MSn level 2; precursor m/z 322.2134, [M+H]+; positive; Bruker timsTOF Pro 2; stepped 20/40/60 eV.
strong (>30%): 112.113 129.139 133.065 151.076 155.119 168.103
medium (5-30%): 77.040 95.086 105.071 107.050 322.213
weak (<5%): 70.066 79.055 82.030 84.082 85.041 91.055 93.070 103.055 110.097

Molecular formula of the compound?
C17H27N3O3
What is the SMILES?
O=C(NCc1ccccc1OCCO)NCC1CCCCCN1
Library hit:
1-[(azepan-2-yl)methyl]-3-{[2-(2-hydroxyethoxy)phenyl]methyl}urea
